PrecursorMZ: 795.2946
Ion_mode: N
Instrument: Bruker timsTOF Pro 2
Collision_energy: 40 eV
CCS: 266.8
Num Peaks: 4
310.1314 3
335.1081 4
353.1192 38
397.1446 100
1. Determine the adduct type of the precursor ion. [2M-H]-
2. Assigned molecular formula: C18H26N2O6S
3. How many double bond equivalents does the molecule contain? 7
4. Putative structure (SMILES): CC(O)C(NC(=O)c1cccc(S(=O)(=O)N(C)C2CCCCC2)c1)C(=O)O
